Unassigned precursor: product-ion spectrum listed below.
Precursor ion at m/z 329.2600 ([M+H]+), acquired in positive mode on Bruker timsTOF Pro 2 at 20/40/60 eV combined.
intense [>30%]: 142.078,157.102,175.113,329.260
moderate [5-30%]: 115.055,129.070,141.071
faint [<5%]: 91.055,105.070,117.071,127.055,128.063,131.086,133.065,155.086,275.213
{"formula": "C21H32N2O", "groups": "amide; secondary amine; benzene ring; piperidine", "smiles": "CCC(C)(C)c1ccccc1C(=O)N1CCC(NCC2CC2)CC1"}
